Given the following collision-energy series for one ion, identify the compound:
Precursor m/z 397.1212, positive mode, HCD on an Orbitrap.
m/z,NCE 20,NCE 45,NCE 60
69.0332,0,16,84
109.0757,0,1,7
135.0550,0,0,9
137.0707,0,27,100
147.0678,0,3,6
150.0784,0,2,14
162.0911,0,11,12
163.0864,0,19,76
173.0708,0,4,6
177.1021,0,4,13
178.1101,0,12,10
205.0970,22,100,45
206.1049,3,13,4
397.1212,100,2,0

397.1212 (C21H21N2O4S+) is most intense at low collision energy but is overtaken by 137.0707 (C7H9N2O+) at high collision energy.
Adduct: [M+H]+
Fragments: 206.1049 C11H14N2O2+, 205.0970 C11H13N2O2+, 178.1101 C10H14N2O+, 177.1021 C10H13N2O+, 163.0864 C9H11N2O+, 162.0911 C10H12NO+, 150.0784 C8H10N2O+, 137.0707 C7H9N2O+
Formula: C21H20N2O4S
Smiles: N1(c2ccc(NS(=O)(=O)c3ccc4ccccc4c3)cc2OC)CCCC1=O
